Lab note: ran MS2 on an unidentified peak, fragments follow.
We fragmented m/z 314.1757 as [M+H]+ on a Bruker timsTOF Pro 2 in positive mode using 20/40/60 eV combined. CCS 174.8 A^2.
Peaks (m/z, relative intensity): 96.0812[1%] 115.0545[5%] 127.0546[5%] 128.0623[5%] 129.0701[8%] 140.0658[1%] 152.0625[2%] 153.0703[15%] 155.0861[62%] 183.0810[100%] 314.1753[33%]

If [M+H]+ is correct, the neutral compound is 314.1757 - 1.0073 = 313.1684 Da.
Within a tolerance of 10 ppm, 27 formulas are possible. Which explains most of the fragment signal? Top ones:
C10H25FN5O3P +1.7 ppm, 87%
C19H23NO3 +2.0 ppm, 99%
C12H20FN7O2 +6.9 ppm, 59%
We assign C19H23NO3, which fits the MS/MS peaks best (+2.0 ppm; RDBE = 9).
Here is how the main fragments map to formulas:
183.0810 C13H11O+, loss of C6H13NO2
155.0861 C12H11+, loss of C7H13NO3
153.0703 C12H9+, loss of C7H15NO3
Q: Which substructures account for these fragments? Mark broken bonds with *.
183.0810 *C(=O)c1c(C)ccc2cc(C)ccc12
155.0861 *c1c(C)ccc2cc(C)ccc12
153.0703 *c1c(C)ccc2cc(C)ccc12
ID: Cc1ccc2c(C(=O)N3CCC(O)(CO)CC3)c(C)ccc2c1  FORMULA: C19H23NO3
